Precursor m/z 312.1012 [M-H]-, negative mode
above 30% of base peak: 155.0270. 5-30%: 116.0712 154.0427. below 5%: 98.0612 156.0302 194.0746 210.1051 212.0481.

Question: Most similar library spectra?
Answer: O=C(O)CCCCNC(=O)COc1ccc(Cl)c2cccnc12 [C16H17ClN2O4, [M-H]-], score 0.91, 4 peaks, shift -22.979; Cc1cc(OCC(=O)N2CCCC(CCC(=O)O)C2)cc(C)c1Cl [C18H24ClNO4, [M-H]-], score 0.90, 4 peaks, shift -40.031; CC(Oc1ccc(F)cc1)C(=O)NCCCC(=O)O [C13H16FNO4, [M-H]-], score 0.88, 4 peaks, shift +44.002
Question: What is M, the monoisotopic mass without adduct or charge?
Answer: 313.1081
Question: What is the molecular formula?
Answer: C15H20ClNO4
Question: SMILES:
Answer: Cc1cc(OCC(=O)NC(C)CCC(=O)O)cc(C)c1Cl
Question: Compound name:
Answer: 4-[2-(4-chloro-3,5-dimethylphenoxy)acetamido]pentanoic acid
Question: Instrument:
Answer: Bruker timsTOF Pro 2
Question: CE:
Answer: 40 eV
Question: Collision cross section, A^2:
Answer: 174.0
